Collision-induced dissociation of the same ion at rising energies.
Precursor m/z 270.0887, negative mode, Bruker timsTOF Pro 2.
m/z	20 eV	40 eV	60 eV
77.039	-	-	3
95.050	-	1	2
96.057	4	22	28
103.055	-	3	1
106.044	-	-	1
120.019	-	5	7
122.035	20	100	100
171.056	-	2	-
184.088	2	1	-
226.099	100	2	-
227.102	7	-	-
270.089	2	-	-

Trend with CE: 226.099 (C13H12N3O-) dominant early, 122.035 (C5H4N3O-) dominant late.
Adduct: [M-H]-
Fragments: 226.099 C13H12N3O-, 122.035 C5H4N3O-, 96.057 C4H6N3-
Formula: C14H13N3O3
Smiles: Cc1cc(NC(=O)C2Cc3ccccc3C(=O)O2)[nH]n1
